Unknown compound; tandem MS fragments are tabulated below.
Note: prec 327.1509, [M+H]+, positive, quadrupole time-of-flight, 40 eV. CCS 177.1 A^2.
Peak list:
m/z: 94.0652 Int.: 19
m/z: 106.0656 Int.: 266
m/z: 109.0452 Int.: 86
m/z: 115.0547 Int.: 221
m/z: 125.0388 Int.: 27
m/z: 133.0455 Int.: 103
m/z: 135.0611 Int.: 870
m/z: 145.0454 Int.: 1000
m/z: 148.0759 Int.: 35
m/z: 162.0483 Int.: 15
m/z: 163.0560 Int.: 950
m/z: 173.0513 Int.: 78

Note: [M+H]+ assumed; M = 327.1509 - 1.0073 = 326.1436 Da.
Taking C19H19FN2O2 from the 42 candidates at 10 ppm (+1.7 ppm error, RDBE 11).
Interpretation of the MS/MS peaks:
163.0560 C10H8FO+, loss of C9H12N2O
145.0454 C10H6F+, loss of C9H14N2O2
135.0611 C9H8F+, loss of C10H12N2O2
133.0455 C9H6F+, loss of C10H14N2O2
115.0547 C9H7+, loss of C10H13FN2O2
109.0452 C7H6F+, loss of C12H14N2O2; fluorobenzyl
106.0656 C7H8N+, loss of C12H12FNO2
Fragment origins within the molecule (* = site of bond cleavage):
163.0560 *C(=O)C1CC1c1cccc(F)c1
135.0611 *C1CC1c1cccc(F)c1
133.0455 *C1CC1c1cccc(F)c1
115.0547 *c1cccc(C2CC2*)c1
Solution: 3-{1-[2-(3-fluorophenyl)cyclopropyl]-N-phenylformamido}propanamide (C19H19FN2O2), SMILES NC(=O)CCN(C(=O)C1CC1c1cccc(F)c1)c1ccccc1.
